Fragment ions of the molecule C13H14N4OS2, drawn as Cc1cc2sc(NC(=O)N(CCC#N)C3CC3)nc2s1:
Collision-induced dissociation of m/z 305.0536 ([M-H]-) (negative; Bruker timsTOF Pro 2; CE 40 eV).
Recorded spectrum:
large (30-100%): [141.979, 168.990]
medium (5-30%): [114.969, 135.001, 135.004]
small (0-5%): [83.991, 105.046, 123.007]
Ion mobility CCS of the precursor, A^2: 174.9
